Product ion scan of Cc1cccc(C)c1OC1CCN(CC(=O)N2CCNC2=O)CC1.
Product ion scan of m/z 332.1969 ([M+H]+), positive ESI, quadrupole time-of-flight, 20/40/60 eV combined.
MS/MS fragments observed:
strong (>30%): 332.1979 98.0968 127.0507
medium (5-30%): 210.1244 99.0556 124.0762 96.0812 218.1544 84.0812
weak (<5%): 156.0772
